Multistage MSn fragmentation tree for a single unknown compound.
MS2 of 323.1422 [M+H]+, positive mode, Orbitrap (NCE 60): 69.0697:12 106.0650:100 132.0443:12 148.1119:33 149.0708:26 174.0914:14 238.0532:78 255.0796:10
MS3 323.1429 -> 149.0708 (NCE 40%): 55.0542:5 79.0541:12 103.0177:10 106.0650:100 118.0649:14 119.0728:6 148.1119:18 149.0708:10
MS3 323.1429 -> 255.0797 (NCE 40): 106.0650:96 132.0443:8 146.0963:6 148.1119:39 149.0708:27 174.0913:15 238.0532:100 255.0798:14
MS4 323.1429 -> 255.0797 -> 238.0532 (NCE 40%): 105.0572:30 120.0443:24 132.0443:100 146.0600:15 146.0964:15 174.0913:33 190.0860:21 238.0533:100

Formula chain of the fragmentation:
C16H23N2O3S+ -(C8H14O2S)-> C8H9N2O+
C16H23N2O3S+ -(C5H8)-> C11H15N2O3S+ -(H3N)-> C11H12NO3S+
Formula	C16H22N2O3S
Smiles	O=C(NC1CCCC1)c1ccc(N2CCCCS2(=O)=O)cc1
